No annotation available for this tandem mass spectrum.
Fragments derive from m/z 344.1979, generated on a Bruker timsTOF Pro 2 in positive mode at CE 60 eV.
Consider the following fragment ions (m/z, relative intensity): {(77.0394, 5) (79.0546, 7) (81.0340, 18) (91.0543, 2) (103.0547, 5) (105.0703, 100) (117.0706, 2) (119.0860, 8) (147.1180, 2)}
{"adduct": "[M+H]+", "neutral_mass": "343.1896", "precursor_ion": "C19H26N3O3+", "fragments": "119.0860 C9H11+, 81.0340 C5H5O+, 79.0546 C6H7+, 77.0394 C6H5+", "diagnostic_ions": "77.0394 = phenyl", "formula": "C19H25N3O3", "smiles": "C(NC(=O)NCC(=O)NCC(C)(C)c1cccc(C)c1)c1ccco1"}
